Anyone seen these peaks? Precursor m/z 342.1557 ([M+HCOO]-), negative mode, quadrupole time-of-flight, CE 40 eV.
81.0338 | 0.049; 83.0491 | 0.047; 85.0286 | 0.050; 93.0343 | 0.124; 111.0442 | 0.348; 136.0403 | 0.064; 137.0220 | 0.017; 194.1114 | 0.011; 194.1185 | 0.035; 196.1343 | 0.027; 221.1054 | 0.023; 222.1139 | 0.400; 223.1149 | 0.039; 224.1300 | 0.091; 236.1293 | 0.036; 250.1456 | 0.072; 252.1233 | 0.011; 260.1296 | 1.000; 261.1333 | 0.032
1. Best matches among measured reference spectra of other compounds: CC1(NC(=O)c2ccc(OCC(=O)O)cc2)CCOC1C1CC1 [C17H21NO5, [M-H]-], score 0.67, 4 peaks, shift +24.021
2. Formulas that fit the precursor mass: C15H23NO5 (-0.4 ppm), C9H24N5O4P (+3.0 ppm), C8H20FN7O4 (+4.8 ppm); 18 CHNOPSFCl formulas within 10 ppm
3. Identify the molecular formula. C15H23NO5
4. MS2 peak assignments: 260.1296 C15H18NO3-; 250.1456 C14H20NO3-; 224.1300 C12H18NO3-; 222.1139 C12H16NO3-; 136.0403 C7H6NO2-; 111.0442 C6H7O2-; 93.0343 C6H5O-; 85.0286 C4H5O2-
5. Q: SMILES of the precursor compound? O=C(NC1CCCC2OCCC12)C1=CC(O)C(O)C(O)C1
